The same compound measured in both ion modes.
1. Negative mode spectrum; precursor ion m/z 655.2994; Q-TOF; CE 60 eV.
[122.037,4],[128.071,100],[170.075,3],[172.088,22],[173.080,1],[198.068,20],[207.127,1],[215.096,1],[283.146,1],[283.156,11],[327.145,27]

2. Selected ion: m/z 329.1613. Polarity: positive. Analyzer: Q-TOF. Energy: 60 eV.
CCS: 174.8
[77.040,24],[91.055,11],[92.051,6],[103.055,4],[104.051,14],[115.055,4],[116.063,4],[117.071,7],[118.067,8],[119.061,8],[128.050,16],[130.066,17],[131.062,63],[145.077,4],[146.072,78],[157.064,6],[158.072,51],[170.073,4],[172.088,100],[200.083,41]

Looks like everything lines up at 328.1533 from 655.2994 as [2M-H]-; 328.1540 from 329.1613 as [M+H]+ neutral.
Question: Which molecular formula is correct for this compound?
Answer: C17H20N4O3
Question: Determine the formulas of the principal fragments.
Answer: from the [2M-H]- precursor, 327.145 C17H19N4O3-; 283.156 C16H19N4O-; 198.068 C11H8N3O-; 172.088 C10H10N3-; 128.071 C6H10NO2-
Question: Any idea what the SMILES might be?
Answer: O=C(O)C1CCCN(C(=O)CCc2nncn2-c2ccccc2)C1
